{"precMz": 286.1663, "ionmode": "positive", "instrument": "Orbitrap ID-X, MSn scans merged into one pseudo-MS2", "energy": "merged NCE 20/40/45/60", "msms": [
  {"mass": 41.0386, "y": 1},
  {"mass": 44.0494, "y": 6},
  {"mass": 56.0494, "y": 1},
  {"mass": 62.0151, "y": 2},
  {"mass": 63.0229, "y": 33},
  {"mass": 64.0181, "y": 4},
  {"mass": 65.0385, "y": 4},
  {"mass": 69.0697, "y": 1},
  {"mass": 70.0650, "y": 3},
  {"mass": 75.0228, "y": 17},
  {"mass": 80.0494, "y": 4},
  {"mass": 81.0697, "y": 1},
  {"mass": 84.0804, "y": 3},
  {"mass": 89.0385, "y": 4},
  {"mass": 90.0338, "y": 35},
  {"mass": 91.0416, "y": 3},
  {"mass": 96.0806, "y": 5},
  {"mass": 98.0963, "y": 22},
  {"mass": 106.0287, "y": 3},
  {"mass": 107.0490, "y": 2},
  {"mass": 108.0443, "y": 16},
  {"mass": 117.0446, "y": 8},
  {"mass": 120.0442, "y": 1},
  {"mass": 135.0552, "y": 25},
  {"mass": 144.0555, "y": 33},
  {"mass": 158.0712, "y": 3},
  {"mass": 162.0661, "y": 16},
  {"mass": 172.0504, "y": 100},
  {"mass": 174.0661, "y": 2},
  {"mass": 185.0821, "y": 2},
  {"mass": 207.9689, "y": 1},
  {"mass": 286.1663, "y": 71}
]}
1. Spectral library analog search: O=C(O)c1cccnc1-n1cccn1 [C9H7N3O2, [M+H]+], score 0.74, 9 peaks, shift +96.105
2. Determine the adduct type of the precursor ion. [M+NH4]+
3. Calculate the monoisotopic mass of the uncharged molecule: 268.1324
4. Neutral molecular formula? C15H16N4O
5. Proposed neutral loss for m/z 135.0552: C8H13N3
6. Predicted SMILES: c1ccc2c(c1)ncn2CCc1noc(C2CCC2)n1
